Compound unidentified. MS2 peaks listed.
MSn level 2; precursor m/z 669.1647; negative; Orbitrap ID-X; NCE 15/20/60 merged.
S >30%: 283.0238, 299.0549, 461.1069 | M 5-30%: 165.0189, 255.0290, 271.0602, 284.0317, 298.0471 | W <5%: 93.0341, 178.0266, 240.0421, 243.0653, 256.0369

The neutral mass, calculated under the [M+HCOO]- assumption, is 669.1647 - 44.9982 = 624.1665 Da.
Within 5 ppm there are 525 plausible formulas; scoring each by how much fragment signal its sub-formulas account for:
C32H32O11S -0.1 ppm, 100%
C24H28N6O14 +0.2 ppm, 100%
C30H34F2O8S2 +0.3 ppm, 100%
C28H32O16 -4.1 ppm, 100%
Fragment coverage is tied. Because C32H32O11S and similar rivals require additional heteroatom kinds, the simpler C28H32O16 is chosen (-4.1 ppm; RDBE 13).
Breaking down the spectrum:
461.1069 C22H21O11-, loss of C7H12O7
299.0549 C16H11O6-, loss of C13H22O12
298.0471 C16H10O6-, loss of C13H23O12
271.0602 C15H11O5-, loss of C14H22O13
93.0341 C6H5O-, loss of C23H28O17
For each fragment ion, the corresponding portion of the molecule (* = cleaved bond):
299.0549 *Oc1ccc(-c2oc3cc(OC)cc(O)c3c(=O)c2O*)cc1
298.0471 *Oc1ccc(-c2oc3cc(OC)cc(O)c3c(=O)c2O*)cc1
93.0341 *Oc1ccc(*)cc1
NP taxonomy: Shikimates and Phenylpropanoids / Flavonoids / Flavonols
Typical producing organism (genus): Astragalus
Final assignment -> Complanatuside, C28H32O16, COc1cc(O)c2c(=O)c(OC3OC(CO)C(O)C(O)C3O)c(-c3ccc(OC4OC(CO)C(O)C(O)C4O)cc3)oc2c1
